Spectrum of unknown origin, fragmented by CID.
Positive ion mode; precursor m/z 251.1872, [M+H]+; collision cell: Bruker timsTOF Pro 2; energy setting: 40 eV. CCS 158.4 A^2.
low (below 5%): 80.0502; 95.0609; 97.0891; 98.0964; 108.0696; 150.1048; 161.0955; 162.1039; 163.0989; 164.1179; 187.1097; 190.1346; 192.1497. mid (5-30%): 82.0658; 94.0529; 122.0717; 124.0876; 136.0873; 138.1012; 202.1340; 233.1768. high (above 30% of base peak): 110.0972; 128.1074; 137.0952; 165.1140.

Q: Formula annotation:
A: C13H22N4O
Q: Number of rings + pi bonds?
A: 5
Q: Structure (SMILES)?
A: CN(C)c1nccc(CN2CCC(C)(O)CC2)n1
